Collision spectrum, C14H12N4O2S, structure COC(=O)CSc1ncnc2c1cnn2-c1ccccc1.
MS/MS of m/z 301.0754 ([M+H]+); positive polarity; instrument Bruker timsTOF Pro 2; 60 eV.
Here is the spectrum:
# big peaks (over 30%)
116.050 141.046 168.056
# mid-size peaks (5 to 30%)
77.040 89.040 102.035 103.042 114.035 129.046 130.053 174.025 195.067 [C11H7N4+] 200.028 212.028 [C11H6N3S+] 227.039 [C11H7N4S+]
# small peaks (up to 5%)
173.017
CCS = 165.9
